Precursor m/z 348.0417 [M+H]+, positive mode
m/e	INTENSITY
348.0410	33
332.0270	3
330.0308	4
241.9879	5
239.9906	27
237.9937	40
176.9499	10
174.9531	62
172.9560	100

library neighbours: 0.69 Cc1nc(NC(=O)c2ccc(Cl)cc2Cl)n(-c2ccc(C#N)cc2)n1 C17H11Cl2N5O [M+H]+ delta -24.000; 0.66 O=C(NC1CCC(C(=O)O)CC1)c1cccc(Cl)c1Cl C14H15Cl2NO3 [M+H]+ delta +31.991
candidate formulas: C9H8F2N7O4P (+0.2 ppm), C12H11ClF5NO3 (-1.0 ppm), C15H11Cl2N5O (+1.0 ppm), C10H17Cl2FN3O3P (-7.0 ppm); 110 CHNOPSFCl formulas within 10 ppm
formula: C15H11Cl2N5O
fragments: 330.0308 C15H10Cl2N5+; 237.9937 C10H6Cl2N3+; 172.9560 C7H3Cl2O+
rdbe: 12
smiles: Cc1ccc(-n2nccc2NC(=O)c2cc(Cl)ccc2Cl)nn1
instrument: Bruker timsTOF Pro 2
collision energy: 20 eV
ccs: 175.0
